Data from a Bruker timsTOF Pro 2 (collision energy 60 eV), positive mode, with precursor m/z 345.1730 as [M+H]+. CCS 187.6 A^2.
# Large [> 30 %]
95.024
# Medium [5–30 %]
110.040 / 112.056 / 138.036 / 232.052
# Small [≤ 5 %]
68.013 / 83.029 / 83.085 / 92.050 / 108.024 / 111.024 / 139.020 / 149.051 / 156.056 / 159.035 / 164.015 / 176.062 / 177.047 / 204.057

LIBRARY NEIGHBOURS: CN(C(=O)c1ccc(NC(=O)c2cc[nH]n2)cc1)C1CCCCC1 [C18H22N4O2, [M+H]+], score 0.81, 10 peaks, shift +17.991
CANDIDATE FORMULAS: C12H29ClN4O3S (+2.4 ppm), C18H21FN4O2 (+2.5 ppm), C15H25ClF4N2 (+4.3 ppm), C15H25FN4O2S (-7.3 ppm), C16H31Cl2FO2 (-8.1 ppm); 54 CHNOPSFCl formulas within 10 ppm
FORMULA: C18H21FN4O2
GROUPS: amide, benzene ring, pyrazole, aryl fluoride
SMILES: CNC(=O)c1cc(NC(=O)c2cnn(C3CCCCC3)c2)ccc1F
